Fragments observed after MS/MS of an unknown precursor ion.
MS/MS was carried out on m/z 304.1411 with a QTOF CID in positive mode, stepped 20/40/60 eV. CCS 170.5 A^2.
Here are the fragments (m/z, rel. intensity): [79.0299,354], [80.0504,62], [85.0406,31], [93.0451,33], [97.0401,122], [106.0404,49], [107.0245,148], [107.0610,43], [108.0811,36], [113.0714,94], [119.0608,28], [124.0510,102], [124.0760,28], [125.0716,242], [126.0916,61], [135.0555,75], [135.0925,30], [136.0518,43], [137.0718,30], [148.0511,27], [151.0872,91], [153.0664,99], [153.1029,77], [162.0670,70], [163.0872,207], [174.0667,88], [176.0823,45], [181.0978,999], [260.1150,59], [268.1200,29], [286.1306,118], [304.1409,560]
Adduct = [M+H]+
Formula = C14H17N5O3
Smiles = n1cc(OC2COCC2NC(=O)c2cnccn2)cn1CC
